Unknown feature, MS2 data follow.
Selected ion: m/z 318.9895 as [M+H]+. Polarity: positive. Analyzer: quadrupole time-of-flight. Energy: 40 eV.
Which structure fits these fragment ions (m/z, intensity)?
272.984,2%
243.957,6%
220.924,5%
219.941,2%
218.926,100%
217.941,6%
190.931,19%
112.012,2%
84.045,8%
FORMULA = C11H9BrF2N2O2
GROUPS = amide, lactam, benzene ring, aryl fluoride, aryl bromide
SMILES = O=C(NC1CCNC1=O)c1cc(F)cc(Br)c1F
